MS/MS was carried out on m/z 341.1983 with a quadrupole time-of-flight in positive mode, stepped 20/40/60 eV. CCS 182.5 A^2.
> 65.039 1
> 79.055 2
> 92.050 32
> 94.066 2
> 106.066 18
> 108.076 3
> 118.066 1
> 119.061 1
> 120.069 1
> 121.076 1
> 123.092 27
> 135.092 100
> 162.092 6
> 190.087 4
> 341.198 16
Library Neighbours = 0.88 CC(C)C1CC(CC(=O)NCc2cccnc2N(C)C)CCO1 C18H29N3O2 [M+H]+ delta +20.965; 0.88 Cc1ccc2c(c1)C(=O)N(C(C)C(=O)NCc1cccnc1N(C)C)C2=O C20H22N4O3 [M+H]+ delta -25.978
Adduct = [M+H]+
Formula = C19H24N4O2
Rdbe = 10
Smiles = CCC(=O)NC(C(=O)NCc1cccnc1N(C)C)c1ccccc1
